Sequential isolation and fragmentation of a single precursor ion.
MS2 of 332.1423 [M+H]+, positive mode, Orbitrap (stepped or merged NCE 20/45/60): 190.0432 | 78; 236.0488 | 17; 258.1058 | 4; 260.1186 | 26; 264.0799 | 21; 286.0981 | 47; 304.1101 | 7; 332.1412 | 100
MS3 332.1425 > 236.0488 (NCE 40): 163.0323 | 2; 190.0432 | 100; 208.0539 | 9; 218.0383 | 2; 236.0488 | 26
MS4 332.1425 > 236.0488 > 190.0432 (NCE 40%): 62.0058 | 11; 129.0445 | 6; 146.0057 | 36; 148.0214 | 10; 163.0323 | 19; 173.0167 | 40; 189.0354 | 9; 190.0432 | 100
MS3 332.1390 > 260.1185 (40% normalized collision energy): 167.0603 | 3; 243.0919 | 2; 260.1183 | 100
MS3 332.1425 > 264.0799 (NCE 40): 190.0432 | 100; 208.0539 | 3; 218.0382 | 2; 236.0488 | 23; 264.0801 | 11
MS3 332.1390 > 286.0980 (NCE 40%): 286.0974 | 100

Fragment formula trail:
C17H22N3O2S+ -(C7H12)-> C10H10N3O2S+ -(CH2O2)-> C9H8N3S+
C17H22N3O2S+ -(C5H8)-> C12H14N3O2S+
1. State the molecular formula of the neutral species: C17H21N3O2S
2. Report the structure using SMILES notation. O(CC)C(=O)C1CCc2sc3ncnc(NC4CCCC4)c3c21
3. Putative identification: ethyl 4-(cyclopentylamino)-6,7-dihydro-5H-cyclopenta[4,5]thieno[2,3-d]pyrimidine-5-carboxylate
